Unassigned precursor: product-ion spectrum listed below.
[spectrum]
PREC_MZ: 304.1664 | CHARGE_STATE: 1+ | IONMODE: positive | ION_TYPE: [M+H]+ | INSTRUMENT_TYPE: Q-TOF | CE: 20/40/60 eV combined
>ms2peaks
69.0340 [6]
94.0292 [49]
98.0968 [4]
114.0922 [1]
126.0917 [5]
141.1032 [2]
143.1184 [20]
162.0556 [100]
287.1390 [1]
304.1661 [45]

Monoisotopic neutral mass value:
303.1583
For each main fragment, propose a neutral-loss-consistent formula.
162.0556 C9H8NO2+, 143.1184 C7H15N2O+, 94.0292 C5H4NO+
Formula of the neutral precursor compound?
C16H21N3O3
Unsaturation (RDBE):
8
Report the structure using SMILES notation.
Cc1oc(-c2ccco2)nc1CN1CC(C(N)=O)CCC1C
What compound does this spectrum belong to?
1-{[2-(furan-2-yl)-5-methyl-1,3-oxazol-4-yl]methyl}-6-methylpiperidine-3-carboxamide
